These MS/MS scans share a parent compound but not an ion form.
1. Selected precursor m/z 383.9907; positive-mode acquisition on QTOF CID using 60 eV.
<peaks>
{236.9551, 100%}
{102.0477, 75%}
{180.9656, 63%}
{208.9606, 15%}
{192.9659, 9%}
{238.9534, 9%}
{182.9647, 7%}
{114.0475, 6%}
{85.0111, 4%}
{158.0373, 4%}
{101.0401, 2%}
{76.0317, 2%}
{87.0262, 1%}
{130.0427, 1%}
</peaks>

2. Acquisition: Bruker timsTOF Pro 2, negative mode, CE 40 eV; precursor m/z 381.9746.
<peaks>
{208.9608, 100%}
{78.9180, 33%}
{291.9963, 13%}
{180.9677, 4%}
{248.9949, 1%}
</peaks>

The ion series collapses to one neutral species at 382.9834 from 383.9907 as [M+H]+, 382.9819 from 381.9746 as [M-H]-.
Which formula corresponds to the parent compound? C15H14BrNO4S
Which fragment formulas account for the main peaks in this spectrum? from the [M+H]+ precursor, 236.9551 C10H6BrO2+, 208.9606 C9H6BrO+, 192.9659 C9H6Br+, 180.9656 C8H6Br+, 102.0477 C8H6+
Enter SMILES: c1(Br)ccc2oc(C(=O)NC3(C(=O)O)CCSC3)c(C)c2c1
